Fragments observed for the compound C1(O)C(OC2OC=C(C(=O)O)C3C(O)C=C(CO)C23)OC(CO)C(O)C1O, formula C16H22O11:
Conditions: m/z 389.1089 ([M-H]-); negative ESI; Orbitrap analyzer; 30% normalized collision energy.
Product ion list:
strong (>30%): 89.0239 165.0552 59.0134 137.0603 139.0396 101.0240 209.0448 119.0345 183.0657 71.0134
medium (5-30%): 113.0240 389.1076 99.0448 121.0290 227.0550 153.0551 135.0444 147.0447 44.9978
